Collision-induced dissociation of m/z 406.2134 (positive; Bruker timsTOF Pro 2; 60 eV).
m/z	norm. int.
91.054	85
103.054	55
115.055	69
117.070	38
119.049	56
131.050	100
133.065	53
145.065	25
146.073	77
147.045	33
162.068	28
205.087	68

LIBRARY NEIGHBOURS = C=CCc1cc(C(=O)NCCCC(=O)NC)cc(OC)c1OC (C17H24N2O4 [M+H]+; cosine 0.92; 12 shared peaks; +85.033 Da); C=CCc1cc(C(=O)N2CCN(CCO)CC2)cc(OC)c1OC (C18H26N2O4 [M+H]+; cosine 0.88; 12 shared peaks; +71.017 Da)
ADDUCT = [M+H]+
NEUTRAL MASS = 405.2052
FORMULA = C24H27N3O3
DIAGNOSTIC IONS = 91.054 = benzyl/tropylium
SMILES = C=CCc1cc(C(=O)N2CCN(Cc3ccc(C#N)cc3)CC2)cc(OC)c1OC
